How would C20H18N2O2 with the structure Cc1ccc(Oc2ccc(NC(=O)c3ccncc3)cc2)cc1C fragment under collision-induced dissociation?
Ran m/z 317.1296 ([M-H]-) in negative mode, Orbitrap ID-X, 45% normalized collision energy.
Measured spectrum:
41.9983; 46 (CNO-)
44.9979; 16
78.0348; 14 (C5H4N-)
134.0249; 63 (C7H4NO2-)
212.0596; 100 (C12H8N2O2-)
238.0878; 63 (C15H12NO2-)
317.1306; 98 (C20H17N2O2-)
